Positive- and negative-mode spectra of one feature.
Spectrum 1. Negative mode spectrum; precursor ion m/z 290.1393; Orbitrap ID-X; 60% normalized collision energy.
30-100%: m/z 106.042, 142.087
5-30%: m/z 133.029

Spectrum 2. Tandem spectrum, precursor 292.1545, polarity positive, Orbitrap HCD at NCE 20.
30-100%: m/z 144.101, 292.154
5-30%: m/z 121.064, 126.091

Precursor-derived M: 291.1466 from 290.1393 as [M-H]-; 291.1472 from 292.1545 as [M+H]+.
{"formula": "C16H21NO4", "fragments": "from the [M-H]- precursor, 142.087 C7H12NO2-, 133.029 C8H5O2-, 106.042 C7H6O-", "smiles": "COc1ccccc1CC(=O)N1CCC(CC(=O)O)CC1"}
